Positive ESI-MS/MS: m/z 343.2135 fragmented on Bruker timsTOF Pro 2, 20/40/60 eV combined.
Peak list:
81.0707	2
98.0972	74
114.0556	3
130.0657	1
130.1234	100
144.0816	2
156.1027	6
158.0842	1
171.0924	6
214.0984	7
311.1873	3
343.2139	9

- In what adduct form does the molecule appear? [M+H]+
- Composition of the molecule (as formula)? C19H26N4O2
- Identify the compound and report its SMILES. COC1CCN(C(=O)NCCc2ccc(-n3cccn3)cc2)C(C)C1
- Name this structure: 4-methoxy-2-methyl-N-{2-[4-(1H-pyrazol-1-yl)phenyl]ethyl}piperidine-1-carboxamide
